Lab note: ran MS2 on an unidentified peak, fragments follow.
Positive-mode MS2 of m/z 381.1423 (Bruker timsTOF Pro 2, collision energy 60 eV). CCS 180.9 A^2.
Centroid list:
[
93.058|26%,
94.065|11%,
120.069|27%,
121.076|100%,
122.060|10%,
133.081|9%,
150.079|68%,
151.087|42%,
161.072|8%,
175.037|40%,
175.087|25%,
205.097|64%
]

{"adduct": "[M+H]+", "formula": "C19H19F3N2O3", "groups": "amide; benzene ring; pyridine; trifluoromethyl", "smiles": "c1cc(CC(C)C(=O)Nc2cnc3c(c2)COCC3)ccc1OC(F)(F)F"}
